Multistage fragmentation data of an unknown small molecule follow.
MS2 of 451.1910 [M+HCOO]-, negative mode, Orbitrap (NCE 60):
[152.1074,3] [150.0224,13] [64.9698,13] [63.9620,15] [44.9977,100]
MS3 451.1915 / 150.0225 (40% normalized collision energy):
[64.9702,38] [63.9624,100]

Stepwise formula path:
C22H31N2O6S-, minus C18H23NO3 gives C4H8NO3S-
FORMULA	C21H30N2O4S
SMILES	O=C(CC1CC2CCC1C2)NCc1ccccc1CS(=O)(=O)N1CCOCC1
